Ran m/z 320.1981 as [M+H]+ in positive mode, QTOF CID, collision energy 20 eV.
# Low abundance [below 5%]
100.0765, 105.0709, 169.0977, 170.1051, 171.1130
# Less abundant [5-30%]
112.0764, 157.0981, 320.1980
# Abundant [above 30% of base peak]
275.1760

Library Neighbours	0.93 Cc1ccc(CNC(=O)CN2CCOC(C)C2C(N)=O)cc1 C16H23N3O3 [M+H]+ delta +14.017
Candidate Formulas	C17H25N3O3 (+3.9 ppm), C14H26F5NO (-8.2 ppm), C14H27ClFN5 (-9.6 ppm); 18 CHNOPSFCl formulas within 10 ppm
Formula	C17H25N3O3
Fragments	275.1760 C16H23N2O2+; 157.0981 C7H13N2O2+; 112.0764 C6H10NO+; 105.0709 C8H9+
Smiles	Cc1ccccc1CN(C)C(=O)CN1CCOC(C)C1C(N)=O
